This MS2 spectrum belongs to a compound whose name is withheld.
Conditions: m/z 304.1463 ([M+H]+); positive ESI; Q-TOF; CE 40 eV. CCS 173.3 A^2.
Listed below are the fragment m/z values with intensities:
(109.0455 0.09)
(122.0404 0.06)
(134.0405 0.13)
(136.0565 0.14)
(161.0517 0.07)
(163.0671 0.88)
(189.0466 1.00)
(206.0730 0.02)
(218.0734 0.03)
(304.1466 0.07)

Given [M+H]+, one obtains M = 304.1463 - 1.0073 = 303.1390 Da.
Elemental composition C16H18FN3O2 (+2.4 ppm, RDBE 9), picked from 27 formulas within 10 ppm.
Candidate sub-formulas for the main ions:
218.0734 C11H9FN3O+, loss of C5H10O
189.0466 C10H6FN2O+, loss of C6H13NO
163.0671 C9H8FN2+, loss of C7H11NO2
161.0517 C9H6FN2+, loss of C7H13NO2
109.0455 C7H6F+, loss of C9H13N3O2; fluorobenzyl
Taken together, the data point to O=C(NCC1CCCOC1)c1cncn1-c1ccc(F)cc1 (C16H18FN3O2).
